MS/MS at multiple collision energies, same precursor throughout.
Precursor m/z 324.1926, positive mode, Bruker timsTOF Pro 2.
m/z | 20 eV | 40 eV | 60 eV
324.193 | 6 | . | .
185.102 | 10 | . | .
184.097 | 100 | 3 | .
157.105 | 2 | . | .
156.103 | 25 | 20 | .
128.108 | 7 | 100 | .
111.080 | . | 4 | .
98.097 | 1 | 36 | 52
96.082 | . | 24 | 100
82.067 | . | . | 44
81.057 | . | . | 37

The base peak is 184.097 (C9H14NO3+) when the collision energy is low and 96.082 (C6H10N+) when it is high.
adduct: [M+H]+
fragments: 184.097 C9H14NO3+, 156.103 C8H14NO2+, 128.108 C7H14NO+, 98.097 C6H12N+, 96.082 C6H10N+, 82.067 C5H8N+, 81.057 C5H7N+
formula: C16H25N3O4
smiles: COC1CCCCN(CC(=O)NCCc2c(C)noc2C)C1=O
